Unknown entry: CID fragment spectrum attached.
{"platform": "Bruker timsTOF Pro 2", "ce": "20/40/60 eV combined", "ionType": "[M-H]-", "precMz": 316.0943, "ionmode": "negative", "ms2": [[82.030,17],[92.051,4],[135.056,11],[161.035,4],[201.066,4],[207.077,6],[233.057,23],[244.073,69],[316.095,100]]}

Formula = C15H15N3O5
Smiles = Cc1ocnc1C(=O)Nc1ccc(C(=O)NCCC(=O)O)cc1
